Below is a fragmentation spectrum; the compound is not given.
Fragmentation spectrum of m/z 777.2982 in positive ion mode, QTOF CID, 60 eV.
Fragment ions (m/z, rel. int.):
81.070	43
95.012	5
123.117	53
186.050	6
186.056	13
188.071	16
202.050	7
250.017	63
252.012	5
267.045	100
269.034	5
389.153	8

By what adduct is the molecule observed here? [2M+H]+. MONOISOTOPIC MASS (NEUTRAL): 388.1457. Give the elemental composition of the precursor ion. C40H49N4O8S2+. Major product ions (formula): 389.153 C20H25N2O4S+, 250.017 C11H8NO4S+, 188.071 C11H10NO2+, 186.056 C11H8NO2+, 123.117 C9H15+, 95.012 C5H3O2+, 81.070 C6H9+. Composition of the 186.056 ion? C11H8NO2+. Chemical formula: C20H24N2O4S. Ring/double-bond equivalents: 10. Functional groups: amide; sulfonamide; benzene ring; furan. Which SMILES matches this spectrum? O=C(Nc1ccc(S(=O)(=O)NC(C)C2CC3CCC2C3)cc1)c1ccco1.
